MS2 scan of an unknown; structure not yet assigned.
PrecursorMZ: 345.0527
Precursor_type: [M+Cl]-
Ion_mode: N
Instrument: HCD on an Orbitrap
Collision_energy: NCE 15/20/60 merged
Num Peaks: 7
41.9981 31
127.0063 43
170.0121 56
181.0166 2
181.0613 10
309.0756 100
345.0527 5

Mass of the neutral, [M+Cl]- basis: 345.0527 - 34.9694 = 310.0833 Da
33 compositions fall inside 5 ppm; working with C13H15ClN4O3 (+0.1 ppm; RDBE 8).
Given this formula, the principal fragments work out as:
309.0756 C13H14ClN4O3-, loss of hydrogen chloride (ClH)
181.0613 C8H9N2O3-, loss of C5H6Cl2N2
170.0121 C6H5ClN3O-, loss of C7H10ClNO2
127.0063 C5H4ClN2-, loss of C8H11ClN2O3
41.9981 CNO-, loss of C12H15Cl2N3O2; cyanate
Explained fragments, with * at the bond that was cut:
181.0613 *C(=O)NC1CC(=O)N(C(C)C)C1=O
170.0121 *NC(=O)Nc1cncc(Cl)c1
127.0063 *Nc1cncc(Cl)c1
Answer: C13H15ClN4O3, c1(NC(=O)NC2CC(=O)N(C(C)C)C2=O)cncc(Cl)c1
